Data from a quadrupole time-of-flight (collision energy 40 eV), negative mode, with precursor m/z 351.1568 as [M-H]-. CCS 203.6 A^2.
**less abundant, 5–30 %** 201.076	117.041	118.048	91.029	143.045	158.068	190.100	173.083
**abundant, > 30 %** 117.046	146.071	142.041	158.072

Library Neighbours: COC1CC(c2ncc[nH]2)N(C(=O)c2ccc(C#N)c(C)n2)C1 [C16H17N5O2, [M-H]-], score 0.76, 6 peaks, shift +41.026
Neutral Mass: 352.1648
Formula: C18H20N6O2
Fragments: 201.076 C10H9N4O-, 158.072 C9H8N3-, 146.071 C8H8N3-, 142.041 C8H4N3-, 117.046 C7H5N2-
Groups: amide; methoxy; pyridine; pyrrolidine; imidazole
Smiles: COC1CC(c2nc(C3CC3)n[nH]2)N(C(=O)c2cccc3nccn23)C1
